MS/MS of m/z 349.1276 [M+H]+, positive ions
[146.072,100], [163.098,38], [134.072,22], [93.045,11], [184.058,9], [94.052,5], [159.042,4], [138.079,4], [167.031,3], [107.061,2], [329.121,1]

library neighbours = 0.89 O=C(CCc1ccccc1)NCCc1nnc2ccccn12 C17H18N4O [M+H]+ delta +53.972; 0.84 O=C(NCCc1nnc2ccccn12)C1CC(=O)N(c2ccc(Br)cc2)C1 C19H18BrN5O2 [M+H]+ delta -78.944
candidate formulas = C17H15F3N4O (+1.5 ppm), C9H22F2N6O2S2 (-3.0 ppm), C19H24O2S2 (-4.2 ppm), C16H17FN4O4 (-8.8 ppm); 91 CHNOPSFCl formulas within 10 ppm
formula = C17H15F3N4O
groups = amide, benzene ring, pyridine, trifluoromethyl
smiles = O=C(Cc1cccc(C(F)(F)F)c1)NCCc1nnc2ccccn12
instrument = Bruker timsTOF Pro 2
collision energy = 40 eV
ccs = 165.4
